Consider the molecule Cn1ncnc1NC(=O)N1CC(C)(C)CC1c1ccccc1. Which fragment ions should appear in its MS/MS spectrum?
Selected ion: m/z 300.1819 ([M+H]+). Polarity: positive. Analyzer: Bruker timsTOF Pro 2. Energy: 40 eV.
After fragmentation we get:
mz | I
99.067 | 1.00
117.071 | 0.94
91.055 | 0.61
125.047 | 0.44
159.118 | 0.26
174.129 | 0.12
115.055 | 0.09
202.123 | 0.08
Ion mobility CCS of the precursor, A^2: 168.9
